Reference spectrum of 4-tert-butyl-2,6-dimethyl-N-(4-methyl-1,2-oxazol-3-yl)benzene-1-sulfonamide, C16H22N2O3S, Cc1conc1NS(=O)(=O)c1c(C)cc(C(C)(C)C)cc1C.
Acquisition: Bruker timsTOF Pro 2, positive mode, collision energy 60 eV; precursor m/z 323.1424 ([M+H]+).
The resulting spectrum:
above 30% of base peak: 91.055 105.070 [C8H9+] 119.086 131.086
5-30%: 77.039 [C6H5+] 79.055 103.055 [C8H7+] 107.086 [C8H11+] 115.055 116.062 117.070 118.077 129.070 133.102 146.109 [C11H14+] 147.117 [C11H15+]
